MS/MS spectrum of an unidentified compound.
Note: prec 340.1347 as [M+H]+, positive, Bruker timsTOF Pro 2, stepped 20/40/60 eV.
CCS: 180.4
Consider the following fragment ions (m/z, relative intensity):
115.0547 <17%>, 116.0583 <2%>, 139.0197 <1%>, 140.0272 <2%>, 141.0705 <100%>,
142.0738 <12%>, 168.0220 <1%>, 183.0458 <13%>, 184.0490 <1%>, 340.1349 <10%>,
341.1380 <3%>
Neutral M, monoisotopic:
339.1271
Formula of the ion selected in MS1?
C20H19FNO3+
Which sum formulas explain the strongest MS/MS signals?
183.0458 C9H8FO3+; 141.0705 C8H10FO+
Formula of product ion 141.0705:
C8H10FO+
Which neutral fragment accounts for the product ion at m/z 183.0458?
C11H11N
MolecularFormula:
C20H18FNO3
Unsaturation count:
12
Detected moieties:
amide, methoxy, benzene ring, aryl fluoride
SMILES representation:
COc1ccc(F)c(C(=O)NCc2ccc3ccccc3c2)c1OC
